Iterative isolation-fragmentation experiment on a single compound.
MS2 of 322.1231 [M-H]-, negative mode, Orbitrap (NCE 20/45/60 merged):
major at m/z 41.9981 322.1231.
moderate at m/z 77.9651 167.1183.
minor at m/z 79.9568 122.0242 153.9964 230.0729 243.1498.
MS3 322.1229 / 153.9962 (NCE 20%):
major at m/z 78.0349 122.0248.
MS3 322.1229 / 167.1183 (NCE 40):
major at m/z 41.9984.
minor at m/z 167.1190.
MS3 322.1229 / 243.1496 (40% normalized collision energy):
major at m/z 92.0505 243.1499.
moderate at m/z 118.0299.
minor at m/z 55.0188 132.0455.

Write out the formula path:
C15H20N3O3S-, minus C9H16N2O gives C6H4NO2S-
C15H20N3O3S-, minus C6H5NO2S gives C9H15N2O-
{"formula": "C15H21N3O3S", "smiles": "O=C(NS(=O)(=O)Cc1ccccn1)C1CC1C1CCNCC1"}
